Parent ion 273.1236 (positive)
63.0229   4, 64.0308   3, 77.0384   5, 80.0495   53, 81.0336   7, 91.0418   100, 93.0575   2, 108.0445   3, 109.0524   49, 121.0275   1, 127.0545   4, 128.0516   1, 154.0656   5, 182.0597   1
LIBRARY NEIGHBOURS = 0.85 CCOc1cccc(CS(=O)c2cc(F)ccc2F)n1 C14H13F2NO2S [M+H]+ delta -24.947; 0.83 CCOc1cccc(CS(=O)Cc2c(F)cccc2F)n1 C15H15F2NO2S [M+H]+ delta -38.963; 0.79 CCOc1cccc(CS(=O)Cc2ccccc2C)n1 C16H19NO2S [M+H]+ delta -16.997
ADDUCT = [M+H]+
FORMULA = C15H16N2O3
FRAGMENTS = 154.0656 C11H8N+; 109.0524 C6H7NO+; 91.0418 C6H5N+; 80.0495 C5H6N+; 77.0384 C6H5+
SMILES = CCOc1cccc(COc2ccc(C(N)=O)cc2)n1
INSTRUMENT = Bruker timsTOF Pro 2
COLLISION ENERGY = 60 eV
CCS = 167.7
